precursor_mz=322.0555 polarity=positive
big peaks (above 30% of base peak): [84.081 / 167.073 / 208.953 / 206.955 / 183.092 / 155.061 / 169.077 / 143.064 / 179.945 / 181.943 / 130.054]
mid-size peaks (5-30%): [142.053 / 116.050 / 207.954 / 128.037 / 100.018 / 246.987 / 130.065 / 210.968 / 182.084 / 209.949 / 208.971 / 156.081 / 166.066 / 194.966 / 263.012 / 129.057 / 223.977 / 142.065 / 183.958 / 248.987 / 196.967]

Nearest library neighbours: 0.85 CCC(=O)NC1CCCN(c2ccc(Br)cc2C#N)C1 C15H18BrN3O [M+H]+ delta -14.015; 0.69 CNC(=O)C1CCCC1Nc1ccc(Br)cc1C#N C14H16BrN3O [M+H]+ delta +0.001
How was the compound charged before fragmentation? [M+H]+
Molecular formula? C14H16BrN3O
Are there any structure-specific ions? 84.081 = tetrahydropyridinium (piperidine type)
Annotated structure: CC(=O)NC1CCCN(c2ccc(Br)cc2C#N)C1
Instrument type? Bruker timsTOF Pro 2
Which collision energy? 60 eV
Collision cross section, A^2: 163.9
